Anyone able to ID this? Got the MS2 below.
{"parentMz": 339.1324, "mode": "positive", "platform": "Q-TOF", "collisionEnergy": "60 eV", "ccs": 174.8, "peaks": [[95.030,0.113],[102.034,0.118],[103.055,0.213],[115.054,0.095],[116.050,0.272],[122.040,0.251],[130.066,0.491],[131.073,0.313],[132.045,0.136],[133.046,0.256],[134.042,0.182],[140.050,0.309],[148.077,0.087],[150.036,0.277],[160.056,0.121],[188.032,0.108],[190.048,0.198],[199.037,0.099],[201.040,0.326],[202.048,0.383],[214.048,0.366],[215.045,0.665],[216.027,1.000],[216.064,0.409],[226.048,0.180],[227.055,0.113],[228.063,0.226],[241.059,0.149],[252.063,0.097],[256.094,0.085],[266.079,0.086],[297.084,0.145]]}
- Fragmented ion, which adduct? [M+H]+
- Exact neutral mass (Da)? 338.1242
- Can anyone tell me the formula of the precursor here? C17H18F3N2O2+
- Label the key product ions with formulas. 216.064 C10H9F3NO+; 216.027 C9H5F3NO2+; 214.048 C10H7F3NO+; 202.048 C9H7F3NO+; 201.040 C9H6F3NO+; 140.050 C10H6N+; 131.073 C9H9N+; 130.066 C9H8N+
- Which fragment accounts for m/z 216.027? C9H5F3NO2+
- Neutral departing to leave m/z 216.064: C7H9NO
- Provide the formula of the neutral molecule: C17H17F3N2O2
- Compute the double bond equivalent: 9
- Which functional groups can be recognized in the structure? amide; nitrile; benzene ring; trifluoromethyl
- Which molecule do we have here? 1-[6-(trifluoromethoxy)-1,2,3,4-tetrahydroquinoline-1-carbonyl]cyclopentane-1-carbonitrile
- Annotated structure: N#CC1(C(=O)N2CCCc3cc(OC(F)(F)F)ccc32)CCCC1
